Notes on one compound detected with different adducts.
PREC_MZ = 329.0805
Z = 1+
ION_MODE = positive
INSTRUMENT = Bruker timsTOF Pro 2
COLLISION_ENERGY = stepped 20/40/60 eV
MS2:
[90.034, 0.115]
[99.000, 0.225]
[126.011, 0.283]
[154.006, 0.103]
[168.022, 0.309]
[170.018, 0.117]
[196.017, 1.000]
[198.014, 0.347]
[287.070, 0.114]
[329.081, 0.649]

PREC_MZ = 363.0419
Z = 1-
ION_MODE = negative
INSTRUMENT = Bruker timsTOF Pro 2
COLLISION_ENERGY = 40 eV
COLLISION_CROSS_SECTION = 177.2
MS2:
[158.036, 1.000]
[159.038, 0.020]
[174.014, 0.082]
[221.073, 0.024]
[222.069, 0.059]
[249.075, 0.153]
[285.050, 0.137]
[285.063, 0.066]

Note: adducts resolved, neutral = 328.0732 from 329.0805 as [M+H]+; 328.0725 from 363.0419 as [M+Cl]-.
Which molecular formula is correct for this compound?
C16H13ClN4O2
Major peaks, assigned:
from the [M+Cl]- precursor, 158.036 C8H4N3O-
What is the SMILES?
CC(=O)Nc1ccc(Cl)c(C(=O)Nc2ccc3c[nH]nc3c2)c1
Identified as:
2-chloro-5-acetamido-N-(2H-indazol-6-yl)benzamide
